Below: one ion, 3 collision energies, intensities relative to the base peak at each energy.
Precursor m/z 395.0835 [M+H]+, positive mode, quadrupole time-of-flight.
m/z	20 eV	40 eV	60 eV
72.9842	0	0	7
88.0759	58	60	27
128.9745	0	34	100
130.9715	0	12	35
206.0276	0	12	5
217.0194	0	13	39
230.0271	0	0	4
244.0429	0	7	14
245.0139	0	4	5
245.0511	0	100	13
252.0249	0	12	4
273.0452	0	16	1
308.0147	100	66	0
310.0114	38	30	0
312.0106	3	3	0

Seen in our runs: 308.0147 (C14H11ClNO3S+) tops the low-energy scan, 128.9745 (C5H2ClO2+) tops the high-energy scan.
Top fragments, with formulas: 308.0147 C14H11ClNO3S+, 252.0249 C12H11ClNOS+, 244.0429 C13H10NO2S+, 206.0276 C10H8NO2S+, 128.9745 C5H2ClO2+, 88.0759 C4H10NO+. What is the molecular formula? C18H19ClN2O4S. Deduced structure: O=C(Nc1sc2c(c1C(=O)N1CCOCC1)CCCC2)c1ccc(Cl)o1.
